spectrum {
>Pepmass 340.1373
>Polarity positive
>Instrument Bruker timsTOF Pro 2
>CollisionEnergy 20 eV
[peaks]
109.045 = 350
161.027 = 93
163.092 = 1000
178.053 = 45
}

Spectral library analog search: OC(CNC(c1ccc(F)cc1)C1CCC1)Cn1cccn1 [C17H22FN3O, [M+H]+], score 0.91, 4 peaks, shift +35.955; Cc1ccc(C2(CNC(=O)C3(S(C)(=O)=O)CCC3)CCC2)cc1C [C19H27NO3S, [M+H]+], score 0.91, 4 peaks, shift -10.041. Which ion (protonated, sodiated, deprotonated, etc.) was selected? [M+H]+. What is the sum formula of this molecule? C17H22FNO3S. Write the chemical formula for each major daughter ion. 178.053 C6H12NO3S+; 163.092 C11H12F+; 161.027 C6H9O3S+; 109.045 C7H6F+. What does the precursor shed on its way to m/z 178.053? C11H11F. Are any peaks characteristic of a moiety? 109.045 = fluorobenzyl. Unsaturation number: 7. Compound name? N-[cyclobutyl(4-fluorophenyl)methyl]-2-(1,1-dioxo-1lambda6-thiolan-3-yl)acetamide. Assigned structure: O=C(CC1CCS(=O)(=O)C1)NC(c1ccc(F)cc1)C1CCC1.
